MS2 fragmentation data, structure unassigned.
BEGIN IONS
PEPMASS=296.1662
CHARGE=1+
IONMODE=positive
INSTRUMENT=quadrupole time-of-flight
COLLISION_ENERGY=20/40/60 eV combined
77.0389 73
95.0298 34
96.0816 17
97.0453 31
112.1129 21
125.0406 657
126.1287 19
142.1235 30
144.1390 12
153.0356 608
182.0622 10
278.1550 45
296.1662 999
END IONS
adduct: [M+H]+
neutral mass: 295.1584
precursor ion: C16H23FNO3+
fragments: 278.1550 C16H21FNO2+; 153.0356 C8H6FO2+; 125.0406 C7H6FO+; 95.0298 C6H4F+; 77.0389 C6H5+
neutral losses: H2O (water) to 278.1550
diagnostic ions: 77.0389 = phenyl
formula: C16H22FNO3
rdbe: 6
groups: carboxylic acid; alcohol; tertiary amine; benzene ring; pyrrolidine; aryl fluoride
smiles: CCCC1(CO)CCN(Cc2ccc(C(=O)O)cc2F)C1
